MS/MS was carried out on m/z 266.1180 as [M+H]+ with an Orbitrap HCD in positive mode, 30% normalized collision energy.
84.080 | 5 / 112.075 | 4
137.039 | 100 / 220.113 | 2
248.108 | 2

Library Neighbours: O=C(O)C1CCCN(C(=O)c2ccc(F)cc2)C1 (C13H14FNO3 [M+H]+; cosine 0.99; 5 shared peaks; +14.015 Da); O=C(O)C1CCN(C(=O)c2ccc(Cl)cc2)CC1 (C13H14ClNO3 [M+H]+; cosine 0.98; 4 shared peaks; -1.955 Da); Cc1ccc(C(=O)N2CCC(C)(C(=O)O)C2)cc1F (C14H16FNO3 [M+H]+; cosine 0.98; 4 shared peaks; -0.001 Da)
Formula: C14H16FNO3
Fragments: 137.039 C8H6FO+; 112.075 C6H10NO+; 84.080 C5H10N+
Smiles: Cc1cc(C(=O)N2CCCC(C(=O)O)C2)ccc1F
